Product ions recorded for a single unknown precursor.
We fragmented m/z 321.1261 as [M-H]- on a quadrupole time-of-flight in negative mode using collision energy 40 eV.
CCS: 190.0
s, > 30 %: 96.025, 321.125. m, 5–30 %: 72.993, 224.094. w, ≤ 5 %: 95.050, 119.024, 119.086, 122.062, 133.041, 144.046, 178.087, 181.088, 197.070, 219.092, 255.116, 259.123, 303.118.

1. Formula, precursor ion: C16H18FN2O4-
2. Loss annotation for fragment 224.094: C5H4FN
3. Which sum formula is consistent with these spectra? C16H19FN2O4
4. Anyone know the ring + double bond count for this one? 8
5. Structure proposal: O=C(O)C1CCC(C2CCN(C(=O)c3ccncc3F)CC2)O1
